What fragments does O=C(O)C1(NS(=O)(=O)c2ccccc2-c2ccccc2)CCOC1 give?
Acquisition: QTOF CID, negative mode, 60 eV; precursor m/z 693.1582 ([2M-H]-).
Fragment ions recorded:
large (above 30% of base peak)	153.072 [C12H9-],217.033 [C12H9O2S-]
medium (5-30%)	167.087,232.044 [C12H10NO2S-],272.076 [C15H14NO2S-]
small (below 5%)	63.963 [O2S-],180.080
